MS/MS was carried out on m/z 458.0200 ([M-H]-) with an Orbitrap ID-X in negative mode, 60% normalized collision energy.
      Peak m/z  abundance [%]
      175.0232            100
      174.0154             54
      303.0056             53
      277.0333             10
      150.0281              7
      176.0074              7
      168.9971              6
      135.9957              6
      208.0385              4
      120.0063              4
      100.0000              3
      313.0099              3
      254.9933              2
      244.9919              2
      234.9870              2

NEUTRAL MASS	459.0277
PRECURSOR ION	C18H10Cl2F4N5O-
FRAGMENTS	303.0056 C11H4ClF4N4-; 175.0232 C5H2F3N4-; 168.9971 C7H3ClFN2-; 135.9957 C7H3ClN-; 120.0063 C4HF3N-
FORMULA	C18H11Cl2F4N5O
RDBE	13
GROUPS	amide, aniline nitrogen, guanidine, benzene ring, pyrazole, trifluoromethyl, aryl fluoride
SMILES	c1(F)cc(Cl)cc(NC(=Nc2cc(C(F)(F)F)[nH]n2)NC(=O)c2cccc(Cl)c2)c1
NAME	Parimifasor
